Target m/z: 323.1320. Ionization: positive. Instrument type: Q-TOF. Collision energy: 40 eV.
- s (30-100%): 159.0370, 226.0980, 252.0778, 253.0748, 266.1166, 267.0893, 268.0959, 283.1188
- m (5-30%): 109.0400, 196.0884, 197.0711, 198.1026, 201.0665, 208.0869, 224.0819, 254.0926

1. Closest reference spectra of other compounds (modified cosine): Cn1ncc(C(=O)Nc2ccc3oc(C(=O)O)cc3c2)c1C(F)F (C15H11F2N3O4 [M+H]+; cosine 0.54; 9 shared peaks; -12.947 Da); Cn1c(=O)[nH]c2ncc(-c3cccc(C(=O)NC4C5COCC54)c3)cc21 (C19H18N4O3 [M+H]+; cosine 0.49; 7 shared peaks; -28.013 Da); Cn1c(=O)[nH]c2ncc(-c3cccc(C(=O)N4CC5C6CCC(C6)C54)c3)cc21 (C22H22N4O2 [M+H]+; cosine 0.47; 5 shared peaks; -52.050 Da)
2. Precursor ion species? [M+H]+
3. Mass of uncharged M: 322.1241
4. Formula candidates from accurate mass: C15H16F2N4O2 (+1.8 ppm), C13H22O9 (-5.1 ppm), C11H23N4O3PS (+5.8 ppm); 50 CHNOPSFCl formulas within 10 ppm
5. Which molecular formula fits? C15H16F2N4O2
6. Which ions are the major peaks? 283.1188 C15H15N4O2+; 268.0959 C14H12N4O2+; 267.0893 C14H11N4O2+; 266.1166 C15H14N4O+; 252.0778 C14H10N3O2+; 226.0980 C13H12N3O+; 224.0819 C13H10N3O+; 159.0370 C6H5F2N2O+
7. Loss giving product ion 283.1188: F2H2
8. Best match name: 3-(difluoromethyl)-1-methyl-N-[2-methyl-5-(methylcarbamoyl)phenyl]-1H-pyrazole-4-carboxamide
9. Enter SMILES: CNC(=O)c1ccc(C)c(NC(=O)c2cn(C)nc2C(F)F)c1
